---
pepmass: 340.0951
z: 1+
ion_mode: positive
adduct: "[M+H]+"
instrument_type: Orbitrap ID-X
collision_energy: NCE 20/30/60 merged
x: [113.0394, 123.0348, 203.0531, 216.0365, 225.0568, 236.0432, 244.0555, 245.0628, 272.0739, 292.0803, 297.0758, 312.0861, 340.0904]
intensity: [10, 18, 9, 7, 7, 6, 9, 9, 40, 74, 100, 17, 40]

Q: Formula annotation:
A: C17H14ClN5O
Q: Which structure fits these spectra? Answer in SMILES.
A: CC1Cc2ccccc2N1C(=O)c1nnn(-c2ccc(Cl)cc2)n1
